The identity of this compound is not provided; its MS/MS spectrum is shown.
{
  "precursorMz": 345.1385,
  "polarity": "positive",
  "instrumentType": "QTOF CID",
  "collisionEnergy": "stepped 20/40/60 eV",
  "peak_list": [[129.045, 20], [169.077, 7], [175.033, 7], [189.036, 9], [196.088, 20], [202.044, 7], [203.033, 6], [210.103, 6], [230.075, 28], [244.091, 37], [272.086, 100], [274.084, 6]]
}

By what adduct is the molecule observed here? [M+H]+
Elemental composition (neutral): C17H20N4O2S
Please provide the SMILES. O=C(CSc1nc2ccccc2nc1N1CCCC1)N1CCCO1
